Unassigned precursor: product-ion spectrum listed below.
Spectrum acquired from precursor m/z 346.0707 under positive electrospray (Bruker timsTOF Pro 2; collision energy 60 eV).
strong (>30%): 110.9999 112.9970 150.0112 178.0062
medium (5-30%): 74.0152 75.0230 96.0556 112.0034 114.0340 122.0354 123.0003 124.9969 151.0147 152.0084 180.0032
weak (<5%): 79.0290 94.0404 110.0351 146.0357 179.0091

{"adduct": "[M+H]+", "formula": "C15H12ClN5O3", "smiles": "n1c(NC(=O)c2cc(-c3cccc(Cl)c3)no2)ccn1CC(N)=O"}
